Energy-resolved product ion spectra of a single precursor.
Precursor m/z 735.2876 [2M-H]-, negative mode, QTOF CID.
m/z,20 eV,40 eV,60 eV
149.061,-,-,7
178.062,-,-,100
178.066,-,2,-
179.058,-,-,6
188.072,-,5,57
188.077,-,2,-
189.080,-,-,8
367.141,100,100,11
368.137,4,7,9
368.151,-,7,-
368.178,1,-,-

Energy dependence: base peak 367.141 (C19H19N4O4-) at low CE -> 178.062 (C8H8N3O2-) at high CE.
Base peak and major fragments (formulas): 367.141 C19H19N4O4-; 188.072 C11H10NO2-; 178.062 C8H8N3O2-
Which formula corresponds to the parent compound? C19H20N4O4
Tentative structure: N(CC(=O)Nc1cc(C(N)=O)cc(C(N)=O)c1)C(=O)c1cc(C)cc(C)c1
